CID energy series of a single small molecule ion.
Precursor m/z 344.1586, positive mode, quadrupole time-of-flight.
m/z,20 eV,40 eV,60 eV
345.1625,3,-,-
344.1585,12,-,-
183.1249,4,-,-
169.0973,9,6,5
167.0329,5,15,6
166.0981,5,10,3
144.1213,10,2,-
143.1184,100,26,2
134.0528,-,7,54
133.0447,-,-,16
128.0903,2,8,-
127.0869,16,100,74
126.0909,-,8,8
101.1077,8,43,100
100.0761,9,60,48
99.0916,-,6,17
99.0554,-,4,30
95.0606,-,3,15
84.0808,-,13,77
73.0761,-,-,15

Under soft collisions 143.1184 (C7H15N2O+) leads; under hard collisions 101.1077 (C5H13N2+) leads.
- What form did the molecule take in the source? [M+H]+
- Which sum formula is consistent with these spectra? C16H20F3N3O2
- Structural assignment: CC(=O)N1CCCN(C(=O)NCCc2cc(F)c(F)c(F)c2)CC1
